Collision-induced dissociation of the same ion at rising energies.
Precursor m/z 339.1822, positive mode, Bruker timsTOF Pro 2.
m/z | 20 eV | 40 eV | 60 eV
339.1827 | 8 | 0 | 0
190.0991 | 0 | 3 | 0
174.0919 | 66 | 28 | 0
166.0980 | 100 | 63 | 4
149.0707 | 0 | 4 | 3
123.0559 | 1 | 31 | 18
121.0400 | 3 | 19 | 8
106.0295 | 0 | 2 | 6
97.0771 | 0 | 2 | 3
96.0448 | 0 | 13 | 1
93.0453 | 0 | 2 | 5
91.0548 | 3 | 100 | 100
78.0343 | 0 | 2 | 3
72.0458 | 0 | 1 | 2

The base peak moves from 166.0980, C8H12N3O+, at the lowest energy to 91.0548, C7H7+, at the highest.
adduct	[M+H]+
fragments	174.0919 C11H12NO+, 166.0980 C8H12N3O+, 123.0559 C6H7N2O+, 121.0400 C6H5N2O+, 96.0448 C5H6NO+, 91.0548 C7H7+
formula	C19H22N4O2
smiles	CN(C)C(=O)c1ccc(NC2CC(=O)N(Cc3ccccc3)C2)nc1
name	6-[(1-benzyl-5-oxopyrrolidin-3-yl)amino]-N,N-dimethylpyridine-3-carboxamide
